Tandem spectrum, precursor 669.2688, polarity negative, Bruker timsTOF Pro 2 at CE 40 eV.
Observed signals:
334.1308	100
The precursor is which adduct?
[2M-H]-
Identify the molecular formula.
C18H17N5O2
Peak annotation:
334.1308 C18H16N5O2-
